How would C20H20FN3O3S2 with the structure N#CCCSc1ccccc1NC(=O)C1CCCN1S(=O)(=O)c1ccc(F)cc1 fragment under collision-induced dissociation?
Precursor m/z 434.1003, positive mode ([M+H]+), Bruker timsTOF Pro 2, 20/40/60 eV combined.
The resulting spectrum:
strong (>30%): 95.029 [C6H4F+] 158.992 [C6H4FO2S+] 228.049 [C10H11FNO2S+]
medium (5-30%): 230.046 434.100 [C20H21FN3O3S2+]
weak (<5%): 75.023 [C6H3+] 123.036 160.988
